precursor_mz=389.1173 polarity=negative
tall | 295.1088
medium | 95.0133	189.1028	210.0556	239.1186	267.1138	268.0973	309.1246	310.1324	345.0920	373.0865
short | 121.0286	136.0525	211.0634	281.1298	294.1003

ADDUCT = [M-H]-
FORMULA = C19H22N2O5S
FRAGMENTS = 373.0865 C18H17N2O5S-; 345.0920 C17H17N2O4S-; 189.1028 C11H13N2O-
SMILES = COc1ccc(S(=O)(=O)Nc2ccc(N3CCCC3=O)c(C)c2)cc1OC
INSTRUMENT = Orbitrap ID-X
COLLISION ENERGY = NCE 60%
